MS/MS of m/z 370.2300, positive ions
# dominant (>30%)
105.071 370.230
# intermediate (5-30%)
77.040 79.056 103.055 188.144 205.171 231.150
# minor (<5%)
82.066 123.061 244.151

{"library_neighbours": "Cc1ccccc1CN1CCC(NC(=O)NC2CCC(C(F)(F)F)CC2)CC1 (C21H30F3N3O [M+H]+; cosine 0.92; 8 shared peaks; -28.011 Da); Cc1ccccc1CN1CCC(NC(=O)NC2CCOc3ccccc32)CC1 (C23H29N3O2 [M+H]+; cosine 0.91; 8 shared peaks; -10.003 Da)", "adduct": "[M+H]+", "formula": "C22H28FN3O", "fragments": "231.150 C14H19N2O+, 123.061 C8H8F+", "smiles": "Cc1cc(CNC(=O)NC2CCN(Cc3ccccc3C)CC2)ccc1F", "instrument": "Bruker timsTOF Pro 2", "collision_energy": "stepped 20/40/60 eV", "ccs": "192.9"}
